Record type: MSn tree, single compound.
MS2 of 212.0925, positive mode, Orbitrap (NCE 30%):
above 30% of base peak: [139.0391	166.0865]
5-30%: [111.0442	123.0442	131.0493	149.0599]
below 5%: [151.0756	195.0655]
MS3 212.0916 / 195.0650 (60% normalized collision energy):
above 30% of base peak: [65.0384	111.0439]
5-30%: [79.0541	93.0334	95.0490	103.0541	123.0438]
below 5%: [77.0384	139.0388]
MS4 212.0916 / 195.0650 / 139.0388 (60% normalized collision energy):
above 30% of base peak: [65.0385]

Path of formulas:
C10H14NO4+, minus H3N gives C10H11O4+, minus C3H4O gives C7H7O3+
Q: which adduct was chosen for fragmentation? [M+H]+
So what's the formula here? C10H13NO4
Identify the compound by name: methyldopa
What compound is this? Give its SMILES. c1cc(CC(C)(N)C(=O)O)cc(O)c1O
